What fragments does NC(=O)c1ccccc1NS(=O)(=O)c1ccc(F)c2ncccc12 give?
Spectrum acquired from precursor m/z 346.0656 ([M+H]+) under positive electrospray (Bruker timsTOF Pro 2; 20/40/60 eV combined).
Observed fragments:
    (329.0391 1.00)
    (147.0485 0.47)
    (237.0820 0.38)
    (217.0760 0.36)
    (346.0657 0.26)
    (236.0747 0.23)
    (216.0683 0.21)
    (190.0648 0.16)
    (265.0773 0.15)
    (331.0384 0.09)
    (301.0445 0.09)
    (127.0419 0.09)
    (119.0366 0.06)
    (235.0673 0.04)
    (146.0403 0.04)
    (136.0633 0.03)
    (120.0411 0.03)
    (215.0609 0.03)
    (264.0707 0.03)
    (92.0257 0.02)
